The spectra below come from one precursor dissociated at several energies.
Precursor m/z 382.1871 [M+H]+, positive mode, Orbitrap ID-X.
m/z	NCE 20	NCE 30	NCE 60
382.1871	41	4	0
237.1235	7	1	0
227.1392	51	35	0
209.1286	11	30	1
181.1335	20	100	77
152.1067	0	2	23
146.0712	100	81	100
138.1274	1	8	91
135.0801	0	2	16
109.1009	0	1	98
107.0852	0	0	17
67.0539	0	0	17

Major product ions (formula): 209.1286 C11H17N2O2+, 181.1335 C10H17N2O+, 152.1067 C9H14NO+, 146.0712 C8H8N3+, 138.1274 C9H16N+, 135.0801 C9H11O+, 109.1009 C8H13+, 107.0852 C8H11+. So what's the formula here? C20H23N5O3. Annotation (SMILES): N1(CC(=O)Nc2ccc3nccnc3c2)C(=O)NC2(CC(C)CC(C)C2)C1=O.
